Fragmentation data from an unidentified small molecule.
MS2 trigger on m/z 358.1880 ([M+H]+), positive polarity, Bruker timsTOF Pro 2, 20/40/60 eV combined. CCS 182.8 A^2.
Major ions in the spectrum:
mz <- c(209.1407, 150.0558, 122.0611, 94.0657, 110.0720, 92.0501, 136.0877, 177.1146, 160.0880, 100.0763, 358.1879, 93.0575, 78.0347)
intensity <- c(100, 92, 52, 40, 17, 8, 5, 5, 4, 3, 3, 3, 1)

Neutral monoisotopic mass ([M+H]+): 358.1880 - 1.0073 = 357.1807 Da
46 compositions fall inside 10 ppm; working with C18H23N5O3 (+1.8 ppm; RDBE 10).
What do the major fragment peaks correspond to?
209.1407 C10H17N4O+, loss of C8H7NO2
177.1146 C9H13N4+, loss of C9H11NO3
160.0880 C9H10N3+, loss of C9H14N2O3
150.0558 C8H8NO2+, loss of C10H16N4O
136.0877 C7H10N3+, loss of C11H14N2O3
122.0611 C7H8NO+, loss of C11H16N4O2
110.0720 C5H8N3+, loss of C13H16N2O3
94.0657 C6H8N+, loss of C12H16N4O3
92.0501 C6H6N+, loss of C12H18N4O3
Substructures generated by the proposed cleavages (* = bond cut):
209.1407 *N1CC(OC)CC1c1nc(C2CC2)n[nH]1
177.1146 *C1CC(c2nc(C3CC3)n[nH]2)N(*)C1
150.0558 *C(=O)Cn1ccc(C)cc1=O
136.0877 *CC(*)c1nc(C2CC2)n[nH]1
Taken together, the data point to COC1CC(c2nc(C3CC3)n[nH]2)N(C(=O)Cn2ccc(C)cc2=O)C1 (C18H23N5O3).
